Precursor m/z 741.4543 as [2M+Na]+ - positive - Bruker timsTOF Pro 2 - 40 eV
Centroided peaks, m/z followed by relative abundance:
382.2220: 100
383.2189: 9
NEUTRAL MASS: 359.2321
FORMULA: C19H29N5O2
